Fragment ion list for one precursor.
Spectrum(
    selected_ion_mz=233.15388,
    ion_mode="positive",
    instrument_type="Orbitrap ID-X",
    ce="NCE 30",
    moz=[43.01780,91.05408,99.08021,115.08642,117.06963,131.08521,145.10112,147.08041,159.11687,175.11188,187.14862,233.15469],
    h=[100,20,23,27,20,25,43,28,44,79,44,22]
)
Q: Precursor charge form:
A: [M+H-H2O]+
Q: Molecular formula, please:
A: C15H22O3
Q: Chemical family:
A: Prenol lipids / Sesquiterpenoids
Q: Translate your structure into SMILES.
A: CC1=CC(=O)C(=C(C)C)CC2C(C)(O)CCC12O
Q: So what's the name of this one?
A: Aerugidiol
Q: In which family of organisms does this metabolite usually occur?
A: Zingiberaceae
